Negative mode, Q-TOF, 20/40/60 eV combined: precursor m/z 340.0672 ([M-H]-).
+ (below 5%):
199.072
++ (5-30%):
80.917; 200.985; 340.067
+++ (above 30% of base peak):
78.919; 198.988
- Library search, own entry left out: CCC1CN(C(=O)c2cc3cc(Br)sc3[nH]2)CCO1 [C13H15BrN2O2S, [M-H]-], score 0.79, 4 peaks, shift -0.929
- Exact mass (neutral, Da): 341.0739
- Based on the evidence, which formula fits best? C14H20BrN3O2
- What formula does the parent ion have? C14H19BrN3O2-
- Functional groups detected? urea, pyridine, aryl bromide
- Structure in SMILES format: Cc1ncc(NC(=O)NC2(C)CCCOC2)c(C)c1Br
